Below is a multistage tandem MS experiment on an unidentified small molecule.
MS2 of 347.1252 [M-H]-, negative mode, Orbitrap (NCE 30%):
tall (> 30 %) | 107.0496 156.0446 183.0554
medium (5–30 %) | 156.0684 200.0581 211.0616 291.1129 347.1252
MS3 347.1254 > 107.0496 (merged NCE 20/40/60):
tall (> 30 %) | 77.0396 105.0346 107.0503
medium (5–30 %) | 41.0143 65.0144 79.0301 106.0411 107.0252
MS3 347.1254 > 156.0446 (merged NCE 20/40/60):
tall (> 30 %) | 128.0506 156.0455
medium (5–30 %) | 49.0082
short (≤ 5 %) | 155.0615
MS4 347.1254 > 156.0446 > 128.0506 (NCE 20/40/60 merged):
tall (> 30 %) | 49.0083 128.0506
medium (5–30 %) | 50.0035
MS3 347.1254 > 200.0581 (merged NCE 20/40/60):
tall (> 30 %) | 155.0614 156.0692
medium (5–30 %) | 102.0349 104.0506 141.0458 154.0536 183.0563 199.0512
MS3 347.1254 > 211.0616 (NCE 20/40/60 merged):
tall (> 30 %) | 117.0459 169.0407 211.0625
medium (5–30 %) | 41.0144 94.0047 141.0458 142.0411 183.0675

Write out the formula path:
C18H15N6O2- -(C11H8N6O)-> C7H7O-
C18H15N6O2- -(C8H9N5O)-> C10H6NO- -(CO)-> C9H6N-
C18H15N6O2- -(C7H8N2O)-> C11H7N4O-
What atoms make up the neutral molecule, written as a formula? C18H16N6O2. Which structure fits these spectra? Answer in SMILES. CC1=C(C(=O)OCc2ccccc2)C(c2ccccn2)n2nnnc2N1.
